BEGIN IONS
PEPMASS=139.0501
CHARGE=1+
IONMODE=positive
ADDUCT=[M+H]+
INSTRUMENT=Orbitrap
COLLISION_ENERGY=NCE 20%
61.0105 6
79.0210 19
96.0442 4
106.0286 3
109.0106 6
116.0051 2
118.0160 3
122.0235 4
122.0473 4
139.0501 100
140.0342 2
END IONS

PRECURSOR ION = C6H7N2O2+
FORMULA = C6H6N2O2
RDBE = 5
GROUPS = amide; pyridine
SMILES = c1c(C(N)=O)ccc[n+]1[O-]
NAME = Nicotinamide N-oxide
